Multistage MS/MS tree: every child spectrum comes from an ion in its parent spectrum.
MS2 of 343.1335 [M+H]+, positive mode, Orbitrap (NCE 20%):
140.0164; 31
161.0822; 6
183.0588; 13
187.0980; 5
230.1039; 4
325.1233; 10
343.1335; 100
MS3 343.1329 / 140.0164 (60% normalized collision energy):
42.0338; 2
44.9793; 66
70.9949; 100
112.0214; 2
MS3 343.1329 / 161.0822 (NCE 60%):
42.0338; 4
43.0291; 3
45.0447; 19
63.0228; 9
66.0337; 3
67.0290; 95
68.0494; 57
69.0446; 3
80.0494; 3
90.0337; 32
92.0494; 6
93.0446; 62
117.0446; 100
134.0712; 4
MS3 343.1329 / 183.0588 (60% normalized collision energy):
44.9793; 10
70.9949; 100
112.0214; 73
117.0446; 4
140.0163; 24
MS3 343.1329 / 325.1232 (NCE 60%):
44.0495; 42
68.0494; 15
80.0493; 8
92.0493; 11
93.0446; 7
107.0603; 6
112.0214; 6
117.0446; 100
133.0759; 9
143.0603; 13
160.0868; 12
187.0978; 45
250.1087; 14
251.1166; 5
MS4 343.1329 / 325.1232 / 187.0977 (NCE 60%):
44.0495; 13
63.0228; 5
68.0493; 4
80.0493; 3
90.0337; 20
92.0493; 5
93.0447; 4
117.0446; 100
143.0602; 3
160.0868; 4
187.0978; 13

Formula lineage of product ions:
C16H19N6OS+, minus C10H13N5 gives C6H6NOS+
C16H19N6OS+, minus C8H10N2OS gives C8H9N4+
C16H19N6OS+, minus C8H8N4 gives C8H11N2OS+
C16H19N6OS+, minus H2O gives C16H17N6S+, minus C6H6N2S gives C10H11N4+
1. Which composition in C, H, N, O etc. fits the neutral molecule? C16H18N6OS
2. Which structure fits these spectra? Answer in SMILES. Cc1nc(C)c(C(=O)NCCNc2cc(-n3cccc3)ncn2)s1
